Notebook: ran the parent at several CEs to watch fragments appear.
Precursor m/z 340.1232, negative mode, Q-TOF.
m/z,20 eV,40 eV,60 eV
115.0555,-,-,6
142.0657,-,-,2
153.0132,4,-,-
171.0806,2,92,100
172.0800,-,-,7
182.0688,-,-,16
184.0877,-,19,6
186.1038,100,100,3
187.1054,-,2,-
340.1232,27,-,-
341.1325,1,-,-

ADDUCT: [M-H]-
FORMULA: C17H19N5OS
SMILES: Cc1csc(CNC(=O)Nc2cc(-c3ccccc3C)nn2C)n1
